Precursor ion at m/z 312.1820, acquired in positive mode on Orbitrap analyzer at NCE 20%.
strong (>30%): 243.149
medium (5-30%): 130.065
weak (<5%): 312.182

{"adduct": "[M+H]+", "candidate_formulas": "C17H21N5O (+0.4 ppm), C9H23ClFN9 (-0.6 ppm), C13H26FNO6 (+1.0 ppm), C9H25N7O3S (+2.5 ppm), C15H26N3O2P (-4.9 ppm); 10 CHNOPSFCl formulas within 5 ppm", "formula": "C17H21N5O", "fragments": "243.149 C15H19N2O+; 130.065 C9H8N+", "rdbe": "10", "groups": "amide, benzene ring, indole", "smiles": "CC(C)C(Cn1ccnn1)NC(=O)Cn1ccc2ccccc21"}
